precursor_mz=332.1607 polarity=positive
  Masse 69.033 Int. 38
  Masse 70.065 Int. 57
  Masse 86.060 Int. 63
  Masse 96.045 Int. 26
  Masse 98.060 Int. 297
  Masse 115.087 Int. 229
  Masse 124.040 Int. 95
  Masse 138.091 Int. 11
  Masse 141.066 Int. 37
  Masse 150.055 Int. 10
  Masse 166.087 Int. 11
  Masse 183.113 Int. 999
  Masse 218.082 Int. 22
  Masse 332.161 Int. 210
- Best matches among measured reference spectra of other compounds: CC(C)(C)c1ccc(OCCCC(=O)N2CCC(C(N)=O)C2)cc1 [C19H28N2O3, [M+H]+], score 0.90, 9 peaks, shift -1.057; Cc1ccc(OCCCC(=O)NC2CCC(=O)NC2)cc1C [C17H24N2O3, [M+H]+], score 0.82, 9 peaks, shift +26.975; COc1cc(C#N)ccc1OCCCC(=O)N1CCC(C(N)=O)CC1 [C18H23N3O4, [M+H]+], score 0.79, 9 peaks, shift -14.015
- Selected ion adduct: [M+H]+
- Which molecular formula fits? C17H21N3O4
- Ion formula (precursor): C17H22N3O4+
- Total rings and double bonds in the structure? 9
- Structure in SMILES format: COc1cc(C#N)ccc1OCCCC(=O)N1CCC(C(N)=O)C1
- MS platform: Bruker timsTOF Pro 2
- Which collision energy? 20/40/60 eV combined
- Collision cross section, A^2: 183.6
